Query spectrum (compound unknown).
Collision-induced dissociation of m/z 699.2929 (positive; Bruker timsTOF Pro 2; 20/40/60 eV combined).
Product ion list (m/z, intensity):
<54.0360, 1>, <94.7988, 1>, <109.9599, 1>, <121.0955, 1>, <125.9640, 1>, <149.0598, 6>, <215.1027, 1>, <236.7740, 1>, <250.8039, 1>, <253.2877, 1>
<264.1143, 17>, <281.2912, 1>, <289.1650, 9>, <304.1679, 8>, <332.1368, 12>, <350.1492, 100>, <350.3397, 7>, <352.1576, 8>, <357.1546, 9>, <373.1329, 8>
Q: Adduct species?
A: [2M+H]+
Q: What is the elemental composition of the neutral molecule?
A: C20H19N3O3
Q: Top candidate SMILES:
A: COC(C)C(=O)Nc1cccc(NC(=O)c2ccc3ccccc3n2)c1
